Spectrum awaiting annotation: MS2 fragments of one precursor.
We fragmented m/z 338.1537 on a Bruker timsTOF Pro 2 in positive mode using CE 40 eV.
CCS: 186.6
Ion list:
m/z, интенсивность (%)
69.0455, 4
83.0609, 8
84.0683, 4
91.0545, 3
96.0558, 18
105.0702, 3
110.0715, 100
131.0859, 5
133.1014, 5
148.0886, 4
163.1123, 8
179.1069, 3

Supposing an [M+H]+ ion, M works out to 338.1537 - 1.0073 = 337.1464 Da.
46 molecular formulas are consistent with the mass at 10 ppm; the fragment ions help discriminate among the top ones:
C14H17F2N7O +0.5 ppm, 100%
C16H23N3O3S +1.2 ppm, 100%
C16H21ClFN5 -1.6 ppm, 100%
C11H18F3N7O2 -2.9 ppm, 100%
C14H20FN7S -6.1 ppm, 100%
Coverage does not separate C16H23N3O3S from C14H17F2N7O; the formula is C16H23N3O3S (+1.2 ppm, RDBE 7).
Proposed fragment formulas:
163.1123 C11H15O+, loss of C5H9N3O2S
133.1014 C10H13+, loss of C6H11N3O3S
110.0715 C5H8N3+, loss of C11H16O3S
96.0558 C4H6N3+, loss of C12H18O3S
83.0609 C4H7N2+, loss of C12H17NO3S
Cleavage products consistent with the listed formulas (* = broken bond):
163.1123 *c1cc(C(C)C)c(OC)cc1C
133.1014 *c1cc(C(C)C)c(*)cc1C
110.0715 *N(C)c1cnn(C)c1
83.0609 *c1cnn(C)c1
Result: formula C16H23N3O3S, SMILES COc1cc(C)c(S(=O)(=O)N(C)c2cnn(C)c2)cc1C(C)C
